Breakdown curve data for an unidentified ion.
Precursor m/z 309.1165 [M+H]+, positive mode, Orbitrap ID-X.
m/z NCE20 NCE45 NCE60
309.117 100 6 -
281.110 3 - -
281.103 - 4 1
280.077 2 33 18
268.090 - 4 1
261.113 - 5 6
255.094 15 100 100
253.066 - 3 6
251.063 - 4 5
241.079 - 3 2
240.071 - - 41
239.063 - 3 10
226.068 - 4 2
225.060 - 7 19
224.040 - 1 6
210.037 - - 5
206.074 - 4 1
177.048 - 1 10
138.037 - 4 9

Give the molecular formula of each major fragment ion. 280.077 C15H12N4S+; 225.060 C14H11NS+. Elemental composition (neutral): C17H16N4S. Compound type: Thienodiazepines. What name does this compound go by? Deschloroetizolam. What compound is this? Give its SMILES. CCc1cc2c(s1)-n1c(C)nnc1CN=C2c1ccccc1.
